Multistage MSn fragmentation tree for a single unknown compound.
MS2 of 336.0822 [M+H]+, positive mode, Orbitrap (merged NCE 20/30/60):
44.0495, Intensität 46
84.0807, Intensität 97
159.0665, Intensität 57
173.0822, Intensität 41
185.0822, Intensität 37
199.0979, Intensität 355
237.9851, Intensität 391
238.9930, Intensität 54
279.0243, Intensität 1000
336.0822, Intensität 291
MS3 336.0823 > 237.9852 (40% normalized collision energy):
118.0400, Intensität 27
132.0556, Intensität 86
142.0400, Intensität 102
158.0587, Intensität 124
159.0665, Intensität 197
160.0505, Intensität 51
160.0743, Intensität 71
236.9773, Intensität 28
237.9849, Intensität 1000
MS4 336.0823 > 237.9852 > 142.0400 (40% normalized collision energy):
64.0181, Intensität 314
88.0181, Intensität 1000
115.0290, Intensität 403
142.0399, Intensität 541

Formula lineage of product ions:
C14H19BrN5+ -(C6H12N)-> C8H7BrN4+
{"formula": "C14H18BrN5", "smiles": "CN1CCN(c2ncnc3c2c(Br)cn3C2CC2)CC1"}
